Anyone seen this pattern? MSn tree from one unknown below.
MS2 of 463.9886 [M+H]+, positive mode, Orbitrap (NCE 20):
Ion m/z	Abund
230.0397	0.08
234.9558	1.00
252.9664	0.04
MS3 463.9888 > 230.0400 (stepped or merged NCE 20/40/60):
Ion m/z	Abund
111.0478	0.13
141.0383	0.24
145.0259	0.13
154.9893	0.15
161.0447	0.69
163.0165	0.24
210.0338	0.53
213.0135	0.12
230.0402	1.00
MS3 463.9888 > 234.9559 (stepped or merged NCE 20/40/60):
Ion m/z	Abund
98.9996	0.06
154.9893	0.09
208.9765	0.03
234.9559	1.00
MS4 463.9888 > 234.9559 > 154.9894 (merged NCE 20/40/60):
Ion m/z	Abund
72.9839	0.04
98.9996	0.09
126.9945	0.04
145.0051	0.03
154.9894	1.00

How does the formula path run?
C15H10ClF6NO5P+ -(C7H4ClO5P)-> C8H6F6N+
C15H10ClF6NO5P+ -(C8H5F6N)-> C7H5ClO5P+ -(HO3P)-> C7H4ClO2+
Q: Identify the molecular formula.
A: C15H9ClF6NO5P
Q: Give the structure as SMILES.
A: O=C(Nc1cc(C(F)(F)F)cc(C(F)(F)F)c1)c1cc(Cl)ccc1OP(=O)(O)O
